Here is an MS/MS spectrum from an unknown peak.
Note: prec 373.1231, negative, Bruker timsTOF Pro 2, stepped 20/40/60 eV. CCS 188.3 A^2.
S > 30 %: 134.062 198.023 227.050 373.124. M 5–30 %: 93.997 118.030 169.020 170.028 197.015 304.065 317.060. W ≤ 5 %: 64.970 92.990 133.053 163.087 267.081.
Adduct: [M-H]-
Neutral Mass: 374.1300
Precursor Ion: C19H21N2O4S-
Fragments: 317.060 C15H13N2O4S-; 304.065 C15H14NO4S-; 227.050 C9H11N2O3S-; 198.023 C8H8NO3S-; 170.028 C7H8NO2S-; 169.020 C7H7NO2S-; 134.062 C8H8NO-; 93.997 CH4NO2S-
Formula: C19H22N2O4S
Rdbe: 10
Groups: amide, sulfonamide, benzene ring
Smiles: C=CCOc1ccc(CN(C)C(=O)c2cccc(S(=O)(=O)NC)c2)cc1
